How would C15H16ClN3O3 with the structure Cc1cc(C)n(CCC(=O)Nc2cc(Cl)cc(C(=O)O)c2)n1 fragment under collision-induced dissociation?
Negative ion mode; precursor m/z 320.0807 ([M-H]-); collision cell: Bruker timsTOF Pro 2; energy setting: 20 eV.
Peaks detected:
**Abundant [above 30% of base peak]** 276.0913 [C14H15ClN3O-]
**Less abundant [5-30%]** 320.0819 [C15H15ClN3O3-], 95.0618 [C5H7N2-], 240.1148 [C14H14N3O-], 180.0218 [C9H7ClNO-]
**Low abundance [below 5%]** 149.0713 [C8H9N2O-], 126.0112 [C6H5ClN-]
Ion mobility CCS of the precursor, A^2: 177.1
